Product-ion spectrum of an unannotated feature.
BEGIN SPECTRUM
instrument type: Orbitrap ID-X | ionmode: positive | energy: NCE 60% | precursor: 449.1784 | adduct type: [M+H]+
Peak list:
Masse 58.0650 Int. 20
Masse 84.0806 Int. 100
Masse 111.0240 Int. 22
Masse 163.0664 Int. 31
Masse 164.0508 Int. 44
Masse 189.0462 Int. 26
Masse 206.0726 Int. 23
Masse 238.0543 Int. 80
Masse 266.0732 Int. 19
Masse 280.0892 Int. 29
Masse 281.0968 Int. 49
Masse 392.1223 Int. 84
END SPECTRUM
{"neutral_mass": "448.1711", "precursor_ion": "C25H23F2N4O2+", "fragments": "392.1223 C22H16F2N3O2+, 206.0726 C10H9FN3O+, 189.0462 C10H6FN2O+, 111.0240 C6H4FO+, 84.0806 C5H10N+", "formula": "C25H22F2N4O2", "rdbe": "16", "groups": "tertiary amine; aniline nitrogen; benzene ring; piperazine; pyrimidine; aryl fluoride", "smiles": "CN1CCN(c2nc3c(F)cccc3c(=O)n2-c2ccc(Oc3ccc(F)cc3)cc2)CC1"}
